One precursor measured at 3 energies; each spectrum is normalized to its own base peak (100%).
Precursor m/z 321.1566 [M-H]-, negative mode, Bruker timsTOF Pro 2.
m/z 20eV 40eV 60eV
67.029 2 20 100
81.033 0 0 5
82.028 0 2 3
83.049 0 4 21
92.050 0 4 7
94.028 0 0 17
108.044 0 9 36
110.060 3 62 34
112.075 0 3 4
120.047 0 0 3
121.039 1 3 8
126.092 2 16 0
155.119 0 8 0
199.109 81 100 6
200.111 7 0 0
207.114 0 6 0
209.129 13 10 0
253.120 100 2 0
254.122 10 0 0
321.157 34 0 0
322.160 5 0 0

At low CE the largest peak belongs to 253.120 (C12H17N2O4-); by high CE, 67.029 (C3H3N2-) is largest.
{"fragments": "253.120 C12H17N2O4-, 209.129 C11H17N2O2-, 199.109 C9H15N2O3-, 126.092 C7H12NO-, 110.060 C6H8NO-, 108.044 C6H6NO-, 94.028 C5H4NO-, 83.049 C5H7O-", "formula": "C15H22N4O4", "smiles": "CN(C)C(=O)C1CCC(C(=O)O)N(C(=O)CCn2cccn2)C1"}
